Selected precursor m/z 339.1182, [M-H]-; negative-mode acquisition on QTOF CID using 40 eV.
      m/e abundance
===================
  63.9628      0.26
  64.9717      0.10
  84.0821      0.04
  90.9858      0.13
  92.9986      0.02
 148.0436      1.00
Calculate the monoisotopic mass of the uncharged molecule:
340.1257
Which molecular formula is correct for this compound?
C16H21FN2O3S
What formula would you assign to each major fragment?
148.0436 C5H10NO2S-, 90.9858 C2H3O2S-, 63.9628 O2S-
What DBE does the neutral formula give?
7
Structure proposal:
O=C(NCc1ccc(C2CC2)cc1F)N1CCCS(=O)(=O)CC1
Molecule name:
N-[(4-cyclopropyl-2-fluorophenyl)methyl]-1,1-dioxo-1lambda6,4-thiazepane-4-carboxamide
